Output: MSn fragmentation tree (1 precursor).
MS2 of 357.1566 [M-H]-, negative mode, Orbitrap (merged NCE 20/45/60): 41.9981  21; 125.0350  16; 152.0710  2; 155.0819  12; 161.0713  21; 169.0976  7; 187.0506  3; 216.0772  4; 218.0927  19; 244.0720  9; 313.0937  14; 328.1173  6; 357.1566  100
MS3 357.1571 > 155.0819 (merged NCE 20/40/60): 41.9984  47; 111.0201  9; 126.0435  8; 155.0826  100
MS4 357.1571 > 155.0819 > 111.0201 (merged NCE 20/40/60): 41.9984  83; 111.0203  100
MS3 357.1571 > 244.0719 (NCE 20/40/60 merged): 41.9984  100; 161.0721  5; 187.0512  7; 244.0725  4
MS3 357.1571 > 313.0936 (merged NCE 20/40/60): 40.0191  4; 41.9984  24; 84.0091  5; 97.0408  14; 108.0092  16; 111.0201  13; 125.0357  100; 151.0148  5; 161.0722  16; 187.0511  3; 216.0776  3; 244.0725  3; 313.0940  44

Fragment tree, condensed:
C18H21N4O4- -(C11H10N2O2)-> C7H11N2O2- -(C3H8)-> C4H3N2O2-
C18H21N4O4- -(C6H11NO)-> C12H10N3O3-
C18H21N4O4- -(C3H8)-> C15H13N4O4-
Candidate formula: C18H22N4O4. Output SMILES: CCC1(CC)NC(=O)N(CC(=O)Nc2ccc3c(c2)C(=O)NCC3)C1=O.
